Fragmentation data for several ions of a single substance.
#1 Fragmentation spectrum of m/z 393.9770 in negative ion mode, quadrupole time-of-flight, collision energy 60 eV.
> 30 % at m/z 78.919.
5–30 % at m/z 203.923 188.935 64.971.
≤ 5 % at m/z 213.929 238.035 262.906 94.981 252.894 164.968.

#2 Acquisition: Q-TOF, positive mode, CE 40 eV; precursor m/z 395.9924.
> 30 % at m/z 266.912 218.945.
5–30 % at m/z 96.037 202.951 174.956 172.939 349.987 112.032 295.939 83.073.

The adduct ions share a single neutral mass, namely 394.9843 from 393.9770 as [M-H]-, 394.9851 from 395.9924 as [M+H]+.
- Which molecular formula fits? C13H15BrFNO5S
- What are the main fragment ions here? from the [M+H]+ precursor, 266.912 C7H5BrFO3S+; 202.951 C7H5BrFO+; 174.956 C6H5BrF+; 172.939 C6H3BrF+; 96.037 C6H5F+
- Elucidated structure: COc1cc(Br)c(F)cc1S(=O)(=O)N1CCCC(C(=O)O)C1
